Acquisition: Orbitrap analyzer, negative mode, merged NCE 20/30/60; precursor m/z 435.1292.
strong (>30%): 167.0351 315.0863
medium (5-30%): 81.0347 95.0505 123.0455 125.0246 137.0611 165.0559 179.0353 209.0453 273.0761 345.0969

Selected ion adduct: [M-H]-
Proposed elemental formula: C21H24O10
Which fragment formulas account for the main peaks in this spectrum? 345.0969 C18H17O7-; 167.0351 C8H7O4-; 137.0611 C8H9O2-; 125.0246 C6H5O3-; 123.0455 C7H7O2-
How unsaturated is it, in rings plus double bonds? 10
Which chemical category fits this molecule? Phenylpropanoids and polyketides / Linear 1,3-diarylpropanoids
Identify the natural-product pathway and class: Shikimates and Phenylpropanoids > Flavonoids > Chalcones
Translate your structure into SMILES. O=C(CCc1ccc(O)cc1)c1c(O)cc(O)c(C2OC(CO)C(O)C(O)C2O)c1O
Name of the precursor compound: Nothofagin
Usual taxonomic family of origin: Fabaceae
